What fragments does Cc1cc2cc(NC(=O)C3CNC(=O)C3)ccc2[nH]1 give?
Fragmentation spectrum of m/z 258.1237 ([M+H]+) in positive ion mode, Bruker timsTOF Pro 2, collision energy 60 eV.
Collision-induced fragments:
77.0382 ... 57 C6H5+
84.0447 ... 18 C4H6NO+
103.0545 ... 100
104.0471 ... 9
117.0565 ... 7 C8H7N+
118.0653 ... 50 C8H8N+
130.0667 ... 59 C9H8N+
131.0601 ... 12 C8H7N2+
132.0680 ... 57 C8H8N2+
140.0496 ... 7
141.0556 ... 9
144.0829 ... 7
145.0756 ... 77 C9H9N2+
146.0831 ... 21 C9H10N2+
147.0933 ... 6 C9H11N2+
158.0837 ... 6 C10H10N2+
168.0683 ... 38 C11H8N2+
168.0735 ... 6
169.0775 ... 14 C11H9N2+
CCS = 164.9
